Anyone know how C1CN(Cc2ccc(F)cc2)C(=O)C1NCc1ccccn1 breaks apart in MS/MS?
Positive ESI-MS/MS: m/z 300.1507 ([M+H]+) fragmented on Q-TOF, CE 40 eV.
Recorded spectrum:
Mass: 80.0497 92.0497 94.0644 99.0558 107.0609 108.0681 109.0451 118.0655 135.0921 138.0721
norm. int.: 0.03 0.41 0.04 0.02 0.07 0.08 1.00 0.05 0.78 0.06
